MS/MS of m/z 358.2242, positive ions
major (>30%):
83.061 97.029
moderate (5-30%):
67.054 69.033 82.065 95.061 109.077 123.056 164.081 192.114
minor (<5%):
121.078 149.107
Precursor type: [M+H]+
Based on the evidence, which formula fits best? C19H27N5O2
Interpreted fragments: 192.114 C10H14N3O+; 109.077 C6H9N2+; 97.029 C5H5O2+; 95.061 C5H7N2+; 83.061 C4H7N2+; 82.065 C5H8N+; 69.033 C4H5O+; 67.054 C5H7+
Structure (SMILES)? Cc1ccn(C2CCN(C(=O)C3CCOC3c3cnn(C)c3C)CC2)n1
Instrument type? Bruker timsTOF Pro 2
Energy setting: 60 eV
CCS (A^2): 177.4
